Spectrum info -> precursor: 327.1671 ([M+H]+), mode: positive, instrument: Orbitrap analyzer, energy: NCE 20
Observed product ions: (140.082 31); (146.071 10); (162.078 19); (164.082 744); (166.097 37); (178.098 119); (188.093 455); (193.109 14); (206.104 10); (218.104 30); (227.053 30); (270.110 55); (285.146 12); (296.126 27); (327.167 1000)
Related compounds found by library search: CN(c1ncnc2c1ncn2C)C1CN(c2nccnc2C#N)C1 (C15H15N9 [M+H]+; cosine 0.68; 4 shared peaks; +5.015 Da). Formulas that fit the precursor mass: C15H18N8O (-1.6 ppm), C14H22N4O5 (+2.5 ppm), C12H27N2O6P (-2.6 ppm); 18 CHNOPSFCl formulas within 5 ppm. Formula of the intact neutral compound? C15H18N8O. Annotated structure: c1cc(N2CC(N(C)c3nccn(C)c3=O)C2)nn2c(C)nnc12.
